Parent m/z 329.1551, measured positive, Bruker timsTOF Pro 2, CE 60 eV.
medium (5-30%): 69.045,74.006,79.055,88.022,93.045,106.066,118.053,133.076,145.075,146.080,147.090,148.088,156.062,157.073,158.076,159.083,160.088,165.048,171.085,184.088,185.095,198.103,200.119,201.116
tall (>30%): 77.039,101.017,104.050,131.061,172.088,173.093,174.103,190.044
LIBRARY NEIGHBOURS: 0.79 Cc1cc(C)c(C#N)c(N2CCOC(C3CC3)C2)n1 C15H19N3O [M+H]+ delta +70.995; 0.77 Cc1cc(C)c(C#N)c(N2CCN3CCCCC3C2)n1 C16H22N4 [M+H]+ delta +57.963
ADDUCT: [M+H]+
CANDIDATE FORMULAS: C20H21FO3 (+1.1 ppm), C10H19F3N6O3 (+2.3 ppm), C16H20N6S (+2.5 ppm); 50 CHNOPSFCl formulas within 10 ppm
FORMULA: C16H20N6S
FRAGMENTS: 174.103 C10H12N3+, 131.061 C8H7N2+, 104.050 C7H6N+
NAME: 2-[4-(3-ethyl-1,2,4-thiadiazol-5-yl)piperazin-1-yl]-4,6-dimethylpyridine-3-carbonitrile
SMILES: N1(c2nc(CC)ns2)CCN(c2nc(C)cc(C)c2C#N)CC1
